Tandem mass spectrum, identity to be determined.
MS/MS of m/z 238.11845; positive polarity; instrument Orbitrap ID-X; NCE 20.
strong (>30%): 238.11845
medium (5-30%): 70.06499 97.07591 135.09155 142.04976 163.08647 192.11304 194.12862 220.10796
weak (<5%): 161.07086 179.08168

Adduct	[M+H]+
Formula	C11H15N3O3
Smiles	Cc1c(C2C(C(=O)O)CC(=O)N2C)cnn1C
